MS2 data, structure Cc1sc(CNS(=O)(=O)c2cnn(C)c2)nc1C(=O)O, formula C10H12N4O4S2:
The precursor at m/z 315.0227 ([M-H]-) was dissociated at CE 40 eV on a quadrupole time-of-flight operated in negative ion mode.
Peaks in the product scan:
77.9650=0.47 (NO2S-) | 81.0450=0.37 (C4H5N2-) | 125.0182=0.14 (C5H5N2S-)
126.0257=0.09 (C5H6N2S-) | 145.0076=0.10 (C4H5N2O2S-) | 160.0183=1.00 (C4H6N3O2S-)
Ion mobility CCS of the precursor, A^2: 162.3
